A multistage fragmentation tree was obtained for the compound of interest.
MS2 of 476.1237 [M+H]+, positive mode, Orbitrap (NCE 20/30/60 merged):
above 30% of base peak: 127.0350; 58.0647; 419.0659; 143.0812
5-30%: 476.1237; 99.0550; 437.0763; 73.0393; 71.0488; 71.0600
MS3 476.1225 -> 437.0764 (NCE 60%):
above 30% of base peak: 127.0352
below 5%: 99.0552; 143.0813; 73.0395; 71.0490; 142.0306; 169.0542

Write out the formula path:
C18H24F2N5O4S2+ -(FH6N)-> C18H18FN4O4S2+
- Molecular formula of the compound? C18H23F2N5O4S2
- Write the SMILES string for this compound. C1CCN1S(=O)(=O)Nc1cc(NC(C)C(O)CO)nc(SCc2cccc(F)c2F)n1
